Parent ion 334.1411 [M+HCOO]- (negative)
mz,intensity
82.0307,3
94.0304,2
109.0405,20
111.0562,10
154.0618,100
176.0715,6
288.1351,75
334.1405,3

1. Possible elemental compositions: C15H19N3O3 (+0.9 ppm), C14H24ClNO3 (-5.4 ppm), C13H18F3N3O (+9.3 ppm); 19 CHNOPSFCl formulas within 10 ppm
2. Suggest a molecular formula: C15H19N3O3
3. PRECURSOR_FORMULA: C16H20N3O5-
4. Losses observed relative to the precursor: CH2O2 (formic acid from the adduct) to 288.1351
5. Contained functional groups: alcohol; urea; benzene ring
6. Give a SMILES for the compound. Cc1ocnc1CNC(=O)NC(CO)Cc1ccccc1
7. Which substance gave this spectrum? 1-[(2S)-1-hydroxy-3-phenylpropan-2-yl]-3-[(5-methyl-1,3-oxazol-4-yl)methyl]urea
8. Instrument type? Bruker timsTOF Pro 2
9. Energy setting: stepped 20/40/60 eV
10. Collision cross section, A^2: 180.7
